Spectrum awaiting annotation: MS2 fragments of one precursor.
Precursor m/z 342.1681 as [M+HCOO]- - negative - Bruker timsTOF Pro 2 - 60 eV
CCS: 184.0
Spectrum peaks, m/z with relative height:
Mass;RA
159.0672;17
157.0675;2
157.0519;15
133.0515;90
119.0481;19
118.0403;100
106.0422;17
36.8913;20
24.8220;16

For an [M+HCOO]- ion, the uncharged species has mass 342.1681 - 44.9982 = 297.1699 Da.
18 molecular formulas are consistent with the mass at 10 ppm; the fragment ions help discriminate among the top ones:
C15H19N7 -1.0 ppm, 88%
C14H23N3O4 +3.5 ppm, 87%
C12H20FN7O -4.8 ppm, 83%
C15H24FN3S +8.1 ppm, 88%
Parsimony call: C15H19N7 (-1.0 ppm, RDBE 10) beats C15H24FN3S, which covers the fragments equally but needs more heteroatom kinds.
Explained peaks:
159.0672 C8H7N4-, loss of C8H13N3O2
157.0519 C8H5N4-, loss of C8H15N3O2
133.0515 C6H5N4-, loss of C10H15N3O2
118.0403 C6H4N3-, loss of C10H16N4O2
106.0422 C5H4N3-, loss of C11H16N4O2
Verdict: Cn1cncc1CN1CCC(Nc2ccc3nccn3n2)C1 (formula C15H19N7).
